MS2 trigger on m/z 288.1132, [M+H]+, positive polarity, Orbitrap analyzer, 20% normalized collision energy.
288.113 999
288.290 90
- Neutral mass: 287.1059
- Candidate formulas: C18H13N3O (+0.2 ppm), C10H14F5N3O (+0.8 ppm), C11H23Cl2NO3 (+1.5 ppm), C8H19FN3O5P (+4.5 ppm), C7H16ClF2N7O (-4.8 ppm); 17 CHNOPSFCl formulas within 5 ppm
- Identify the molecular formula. C18H13N3O
